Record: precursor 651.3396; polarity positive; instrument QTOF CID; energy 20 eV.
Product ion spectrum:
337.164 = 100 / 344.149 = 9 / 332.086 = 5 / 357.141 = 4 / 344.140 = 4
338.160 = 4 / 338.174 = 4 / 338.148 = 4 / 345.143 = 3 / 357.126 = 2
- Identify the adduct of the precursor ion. [2M+Na]+
- Exact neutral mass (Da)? 314.1743
- Best-fit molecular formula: C17H22N4O2
- Fragmentation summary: 337.164 C17H22N4NaO2+
